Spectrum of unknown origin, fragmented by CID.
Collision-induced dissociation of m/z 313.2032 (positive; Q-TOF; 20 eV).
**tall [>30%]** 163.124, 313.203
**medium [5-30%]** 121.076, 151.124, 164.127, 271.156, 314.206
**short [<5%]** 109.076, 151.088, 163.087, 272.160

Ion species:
[M+H]+
Formula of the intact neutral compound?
C18H24N4O
Annotated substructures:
amide; aniline nitrogen; benzene ring; pyridine
Elucidated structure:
C(Nc1cccc(NC(C)=O)c1)c1ccc(N(C)C(C)C)nc1
